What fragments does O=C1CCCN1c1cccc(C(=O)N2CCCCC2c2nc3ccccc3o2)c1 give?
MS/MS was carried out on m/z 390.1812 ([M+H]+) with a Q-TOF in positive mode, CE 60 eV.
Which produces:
```
160.0765(1.000)
188.0711(0.360)
132.0449(0.153)
115.0546(0.120)
104.0498(0.108)
117.0576(0.107)
132.0813(0.100)
117.0703(0.066)
91.0543(0.031)
105.0703(0.027)
130.0658(0.021)
```
